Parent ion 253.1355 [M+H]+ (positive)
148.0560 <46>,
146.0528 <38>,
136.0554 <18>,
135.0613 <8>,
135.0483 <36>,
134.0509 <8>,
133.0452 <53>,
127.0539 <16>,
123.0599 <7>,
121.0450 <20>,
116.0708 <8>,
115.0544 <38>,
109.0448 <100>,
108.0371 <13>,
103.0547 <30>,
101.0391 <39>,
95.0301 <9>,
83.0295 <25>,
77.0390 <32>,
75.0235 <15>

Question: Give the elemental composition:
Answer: C13H17FN2O2
Question: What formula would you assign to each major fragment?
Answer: 148.0560 C9H7FN+; 133.0452 C9H6F+; 109.0448 C7H6F+
Question: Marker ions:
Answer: 109.0448 = fluorobenzyl, 77.0390 = phenyl
Question: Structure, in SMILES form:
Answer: COCC(=O)N1CCNC(c2cccc(F)c2)C1
Question: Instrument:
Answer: Bruker timsTOF Pro 2
Question: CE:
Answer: 60 eV
